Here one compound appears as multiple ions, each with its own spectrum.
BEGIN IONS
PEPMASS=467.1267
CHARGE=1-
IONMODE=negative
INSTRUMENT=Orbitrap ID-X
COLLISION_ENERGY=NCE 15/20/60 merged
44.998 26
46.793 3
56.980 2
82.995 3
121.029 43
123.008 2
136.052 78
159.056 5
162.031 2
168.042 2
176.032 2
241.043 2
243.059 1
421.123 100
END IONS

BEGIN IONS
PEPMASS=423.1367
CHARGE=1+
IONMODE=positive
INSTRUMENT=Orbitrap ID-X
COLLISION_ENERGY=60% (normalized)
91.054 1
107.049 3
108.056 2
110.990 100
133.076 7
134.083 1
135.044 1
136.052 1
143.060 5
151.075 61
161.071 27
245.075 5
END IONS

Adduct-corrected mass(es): 422.1285 from 467.1267 as [M+HCOO]-; 422.1294 from 423.1367 as [M+H]+.
1. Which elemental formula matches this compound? C23H22N2O4S
2. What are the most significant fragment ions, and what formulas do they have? from the [M+H]+ precursor, 161.071 C9H9N2O+; 151.075 C9H11O2+; 143.060 C9H7N2+; 133.076 C8H9N2+; 110.990 C5H3OS+
3. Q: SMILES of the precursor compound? COc1ccc(CC(=O)Nc2ccc3c(c2)N(C(=O)c2cccs2)CC3)cc1OC
